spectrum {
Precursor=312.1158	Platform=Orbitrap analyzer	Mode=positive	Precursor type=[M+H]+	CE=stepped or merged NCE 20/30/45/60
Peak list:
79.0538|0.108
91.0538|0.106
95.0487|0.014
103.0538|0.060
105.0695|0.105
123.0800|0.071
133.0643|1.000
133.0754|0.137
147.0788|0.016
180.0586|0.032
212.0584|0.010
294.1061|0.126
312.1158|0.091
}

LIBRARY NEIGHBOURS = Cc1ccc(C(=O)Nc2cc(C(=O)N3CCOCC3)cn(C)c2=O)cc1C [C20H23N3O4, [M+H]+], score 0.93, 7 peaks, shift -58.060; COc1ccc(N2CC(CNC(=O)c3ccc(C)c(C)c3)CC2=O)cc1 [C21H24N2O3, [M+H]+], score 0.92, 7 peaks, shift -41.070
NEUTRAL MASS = 311.1092
CANDIDATE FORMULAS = C17H17N3OS (-2.3 ppm), C11H16F3N3O4 (-2.5 ppm), C11H19ClF5NO (+3.2 ppm); 22 CHNOPSFCl formulas within 5 ppm
FORMULA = C17H17N3OS
FRAGMENTS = 294.1061 C17H16N3S+; 180.0586 C8H10N3S+; 133.0643 C9H9O+; 105.0695 C8H9+; 103.0538 C8H7+; 91.0538 C7H7+; 79.0538 C6H7+
SMILES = c1cc(C(=O)Nc2cc(-c3ccn[nH]3)sc2C)ccc1CC
NAME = 4-ETHYL-N-[2-METHYL-5-(1H-PYRAZOL-5-YL)THIOPHEN-3-YL]BENZAMIDE
